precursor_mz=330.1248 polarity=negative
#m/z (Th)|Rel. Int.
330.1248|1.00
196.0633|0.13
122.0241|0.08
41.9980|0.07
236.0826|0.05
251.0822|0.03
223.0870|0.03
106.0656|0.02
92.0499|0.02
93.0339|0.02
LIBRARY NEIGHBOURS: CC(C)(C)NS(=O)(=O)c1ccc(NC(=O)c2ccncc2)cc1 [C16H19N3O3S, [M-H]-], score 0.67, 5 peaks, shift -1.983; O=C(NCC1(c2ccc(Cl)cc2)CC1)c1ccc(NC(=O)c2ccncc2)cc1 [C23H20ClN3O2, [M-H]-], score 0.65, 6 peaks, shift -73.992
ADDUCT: [M-H]-
FORMULA: C20H17N3O2
PRECURSOR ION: C20H16N3O2-
FRAGMENTS: 251.0822 C15H11N2O2-; 236.0826 C14H10N3O-; 196.0633 C12H8N2O-; 41.9980 CNO-
DIAGNOSTIC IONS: 41.9980 = cyanate
RDBE: 14
SMILES: CN(C(=O)c1ccc(NC(=O)c2ccncc2)cc1)c1ccccc1
INSTRUMENT: Orbitrap ID-X
COLLISION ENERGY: NCE 20/45/60 merged
